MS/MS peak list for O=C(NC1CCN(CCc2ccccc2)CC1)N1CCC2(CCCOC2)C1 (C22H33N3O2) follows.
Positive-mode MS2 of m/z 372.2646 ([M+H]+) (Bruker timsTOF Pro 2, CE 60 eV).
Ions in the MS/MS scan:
m/z I annotation
77.0390 9 C6H5+
79.0547 13 C6H7+
103.0546 9 C8H7+
105.0703 100 C8H9+
138.0918 6 C8H12NO+
139.0877 6 C7H11N2O+
188.1436 8 C13H18N+
